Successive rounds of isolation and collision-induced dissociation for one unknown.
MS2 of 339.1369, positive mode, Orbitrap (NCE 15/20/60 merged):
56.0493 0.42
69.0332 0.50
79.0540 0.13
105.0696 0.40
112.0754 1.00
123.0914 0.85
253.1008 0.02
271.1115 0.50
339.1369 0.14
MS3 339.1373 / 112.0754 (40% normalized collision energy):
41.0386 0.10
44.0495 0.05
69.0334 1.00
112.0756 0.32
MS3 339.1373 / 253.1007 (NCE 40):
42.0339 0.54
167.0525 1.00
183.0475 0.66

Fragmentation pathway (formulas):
C16H23N2O4S+, minus C10H13NO3S gives C6H10NO+
C16H23N2O4S+, minus C4H6O2 gives C12H17N2O2S+
Anyone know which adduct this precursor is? [M+H]+
Empirical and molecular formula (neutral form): C16H22N2O4S
Output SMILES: COc1c(C)cc(S(=O)(=O)N2CCN(C(=O)C3CC3)C2)cc1C
Molecule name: 1-cyclopropanecarbonyl-3-(4-methoxy-3,5-dimethylbenzenesulfonyl)imidazolidine
